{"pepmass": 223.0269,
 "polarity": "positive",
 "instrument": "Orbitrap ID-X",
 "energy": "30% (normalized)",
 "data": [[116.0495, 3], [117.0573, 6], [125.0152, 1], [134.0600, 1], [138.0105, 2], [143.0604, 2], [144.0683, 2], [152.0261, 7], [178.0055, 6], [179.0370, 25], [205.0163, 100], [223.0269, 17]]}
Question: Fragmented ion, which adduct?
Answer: [M+H]+
Question: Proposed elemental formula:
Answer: C10H7ClN2O2
Question: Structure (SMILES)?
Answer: O=C(O)c1cn[nH]c1-c1ccccc1Cl
Question: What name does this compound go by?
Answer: 5-(2-chlorophenyl)-1H-pyrazole-4-carboxylic acid
